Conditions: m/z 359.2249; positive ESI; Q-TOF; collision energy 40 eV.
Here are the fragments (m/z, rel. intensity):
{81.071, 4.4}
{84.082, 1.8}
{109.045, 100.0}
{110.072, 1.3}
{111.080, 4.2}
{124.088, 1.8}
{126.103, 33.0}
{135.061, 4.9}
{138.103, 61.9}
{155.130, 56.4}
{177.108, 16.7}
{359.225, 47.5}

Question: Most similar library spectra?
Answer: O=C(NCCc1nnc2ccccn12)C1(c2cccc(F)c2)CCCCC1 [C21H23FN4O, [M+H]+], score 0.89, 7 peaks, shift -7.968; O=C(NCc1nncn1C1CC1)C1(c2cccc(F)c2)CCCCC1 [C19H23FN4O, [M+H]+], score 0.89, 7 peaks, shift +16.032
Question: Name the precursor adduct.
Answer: [M+H]+
Question: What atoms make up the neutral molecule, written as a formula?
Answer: C20H27FN4O
Question: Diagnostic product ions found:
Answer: 109.045 = fluorobenzyl
Question: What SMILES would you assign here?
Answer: CC(C)c1nnc(CNC(=O)C2(c3ccc(F)cc3)CCCCC2)n1C
